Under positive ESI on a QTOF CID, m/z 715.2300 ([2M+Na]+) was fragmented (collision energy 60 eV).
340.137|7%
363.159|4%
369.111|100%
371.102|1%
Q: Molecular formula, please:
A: C14H22N2O6S
